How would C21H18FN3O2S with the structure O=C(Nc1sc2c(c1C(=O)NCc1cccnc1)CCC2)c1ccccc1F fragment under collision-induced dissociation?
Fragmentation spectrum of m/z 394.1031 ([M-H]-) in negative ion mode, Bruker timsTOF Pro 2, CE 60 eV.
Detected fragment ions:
        Peak          m/z    intensité
           1       75.024         0.22
           2       78.035         0.05
           3       95.031         0.67
           4      107.991         0.10
           5      111.026         0.04
           6      134.007         0.05
           7      135.014         0.07
           8      136.023         0.84
           9      137.031         1.00
          10      162.026         0.67
          11      164.016         0.11
          12      206.061         0.07
CCS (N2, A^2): 194.5
